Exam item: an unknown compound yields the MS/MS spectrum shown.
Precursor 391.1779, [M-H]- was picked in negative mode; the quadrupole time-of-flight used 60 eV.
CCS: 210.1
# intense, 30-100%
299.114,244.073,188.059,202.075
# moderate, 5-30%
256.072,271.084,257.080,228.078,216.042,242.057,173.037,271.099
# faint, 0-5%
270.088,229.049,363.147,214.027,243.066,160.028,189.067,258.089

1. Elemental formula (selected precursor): C22H23N4O3-
2. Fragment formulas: 299.114 C15H15N4O3-, 271.084 C13H11N4O3-, 256.072 C13H10N3O3-, 244.073 C12H10N3O3-, 242.057 C12H8N3O3-, 228.078 C12H10N3O2-, 216.042 C10H6N3O3-, 188.059 C10H8N2O2-
3. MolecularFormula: C22H24N4O3
4. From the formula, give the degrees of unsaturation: 13
5. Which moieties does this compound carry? amide, tertiary amine, benzene ring, piperazine, pyrimidine
6. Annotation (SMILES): CCn1c(=O)[nH]c2cc(C(=O)N3CCN(Cc4ccccc4)CC3)ccc2c1=O
